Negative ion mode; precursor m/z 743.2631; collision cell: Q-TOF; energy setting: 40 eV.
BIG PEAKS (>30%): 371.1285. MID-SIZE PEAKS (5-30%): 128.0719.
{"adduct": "[2M-H]-", "formula": "C16H24N2O6S", "smiles": "N(C(COC)c1cccc(OC)c1)S(=O)(=O)N1CCC(C(=O)O)CC1"}
